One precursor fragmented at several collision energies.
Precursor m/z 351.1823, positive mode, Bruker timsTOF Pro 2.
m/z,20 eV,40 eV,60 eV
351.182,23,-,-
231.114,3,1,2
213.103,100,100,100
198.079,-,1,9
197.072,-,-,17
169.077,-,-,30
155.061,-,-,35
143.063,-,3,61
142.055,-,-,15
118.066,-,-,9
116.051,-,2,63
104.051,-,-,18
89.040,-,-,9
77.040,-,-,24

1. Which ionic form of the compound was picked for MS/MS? [M+H]+
2. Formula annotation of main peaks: 213.103 C13H13N2O+; 197.072 C12H9N2O+; 169.077 C11H9N2+; 155.061 C10H7N2+; 143.063 C9H7N2+; 142.055 C9H6N2+; 77.040 C6H5+
3. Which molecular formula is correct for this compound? C20H22N4O2
4. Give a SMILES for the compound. COc1ccc(N(C)C(=O)c2cc(C(C)C)n(-c3ccccc3)n2)cn1
